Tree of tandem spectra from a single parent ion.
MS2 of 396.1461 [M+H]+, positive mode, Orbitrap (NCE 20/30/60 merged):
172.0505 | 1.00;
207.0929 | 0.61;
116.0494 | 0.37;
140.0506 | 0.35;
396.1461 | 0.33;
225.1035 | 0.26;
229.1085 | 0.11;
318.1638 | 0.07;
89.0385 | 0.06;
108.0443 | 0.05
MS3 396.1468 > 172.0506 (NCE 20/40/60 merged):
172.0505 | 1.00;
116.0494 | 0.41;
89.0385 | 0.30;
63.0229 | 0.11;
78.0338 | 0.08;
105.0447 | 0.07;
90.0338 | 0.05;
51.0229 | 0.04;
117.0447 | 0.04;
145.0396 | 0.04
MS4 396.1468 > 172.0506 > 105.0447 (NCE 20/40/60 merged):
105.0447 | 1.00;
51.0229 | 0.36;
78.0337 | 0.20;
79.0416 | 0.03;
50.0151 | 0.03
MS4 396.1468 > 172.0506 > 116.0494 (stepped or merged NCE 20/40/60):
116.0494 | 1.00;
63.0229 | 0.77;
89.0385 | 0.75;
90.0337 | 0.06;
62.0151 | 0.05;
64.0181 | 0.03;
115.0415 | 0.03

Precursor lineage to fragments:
C20H19FN5O3+ -(C11H13FN2O2)-> C9H6N3O+ -(CN2O)-> C8H6N+
1. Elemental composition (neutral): C20H18FN5O3
2. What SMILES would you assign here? COc1ccc(C2=NOC(CNC(=O)c3cn[nH]c3-c3ccncc3)C2)cc1F
